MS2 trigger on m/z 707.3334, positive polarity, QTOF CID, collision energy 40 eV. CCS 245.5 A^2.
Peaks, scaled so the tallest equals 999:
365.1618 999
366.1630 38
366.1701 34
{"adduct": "[2M+Na]+", "formula": "C15H26N4O3S"}
